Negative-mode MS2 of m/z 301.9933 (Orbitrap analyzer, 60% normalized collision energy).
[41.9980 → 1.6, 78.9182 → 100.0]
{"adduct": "[M-H]-", "neutral_mass": "303.0007", "formula": "C13H10BrN3O", "precursor_ion": "C13H9BrN3O-", "diagnostic_ions": "78.9182 = bromide", "groups": "amide; benzene ring; pyridine; aryl bromide", "smiles": "c1ccc(Br)c(C(=O)NN=Cc2ccncc2)c1", "name": "2-bromo-N'-[(E)-pyridin-4-ylmethylidene]benzohydrazide"}
